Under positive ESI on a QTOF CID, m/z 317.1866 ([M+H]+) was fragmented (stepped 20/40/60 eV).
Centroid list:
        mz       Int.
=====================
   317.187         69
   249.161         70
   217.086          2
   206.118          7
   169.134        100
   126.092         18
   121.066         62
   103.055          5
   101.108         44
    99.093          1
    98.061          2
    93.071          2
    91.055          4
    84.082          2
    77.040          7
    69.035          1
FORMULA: C18H24N2O3
GROUPS: amide, phenol, benzene ring
SMILES: Cc1ccc(CC(=O)N2CCCN(C(=O)C3CC3)CC2)cc1O
